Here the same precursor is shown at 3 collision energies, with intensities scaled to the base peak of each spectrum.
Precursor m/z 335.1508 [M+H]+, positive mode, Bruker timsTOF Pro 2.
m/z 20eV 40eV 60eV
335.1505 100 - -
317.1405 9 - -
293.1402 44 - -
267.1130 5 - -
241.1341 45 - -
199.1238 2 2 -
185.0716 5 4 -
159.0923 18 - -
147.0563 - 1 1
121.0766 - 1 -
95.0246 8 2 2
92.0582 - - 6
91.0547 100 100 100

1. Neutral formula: C19H18N4O2
2. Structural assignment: n1cc(C(=O)Nc2cccc(NC(C)=O)c2)cn1Cc1ccccc1
